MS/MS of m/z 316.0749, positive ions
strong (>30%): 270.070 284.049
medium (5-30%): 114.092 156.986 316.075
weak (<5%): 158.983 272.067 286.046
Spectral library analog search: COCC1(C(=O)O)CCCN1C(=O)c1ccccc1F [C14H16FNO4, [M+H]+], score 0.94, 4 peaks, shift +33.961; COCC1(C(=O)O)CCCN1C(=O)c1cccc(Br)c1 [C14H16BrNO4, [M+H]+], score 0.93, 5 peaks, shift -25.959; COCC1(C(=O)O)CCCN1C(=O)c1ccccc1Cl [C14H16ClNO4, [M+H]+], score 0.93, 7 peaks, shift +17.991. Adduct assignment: [M+H]+. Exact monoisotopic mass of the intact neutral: 315.0674. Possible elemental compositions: C14H15ClFNO4 (+0.8 ppm), C12H14ClF4NO2 (+8.6 ppm), C17H11F2NO3 (-9.8 ppm); 64 CHNOPSFCl formulas within 10 ppm. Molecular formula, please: C14H15ClFNO4. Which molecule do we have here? 1-(4-chloro-2-fluorobenzoyl)-2-(methoxymethyl)pyrrolidine-2-carboxylic acid. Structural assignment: COCC1(C(=O)O)CCCN1C(=O)c1ccc(Cl)cc1F. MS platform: Bruker timsTOF Pro 2. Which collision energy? 20 eV. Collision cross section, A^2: 163.8.
